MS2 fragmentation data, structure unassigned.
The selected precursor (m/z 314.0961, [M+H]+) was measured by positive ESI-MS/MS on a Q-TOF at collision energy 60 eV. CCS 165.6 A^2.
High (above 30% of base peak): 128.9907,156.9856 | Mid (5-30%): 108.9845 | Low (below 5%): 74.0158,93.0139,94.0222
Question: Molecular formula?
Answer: C15H17ClFNO3
Question: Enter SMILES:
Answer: O=C(O)CCC1CCCCN1C(=O)c1ccc(Cl)cc1F
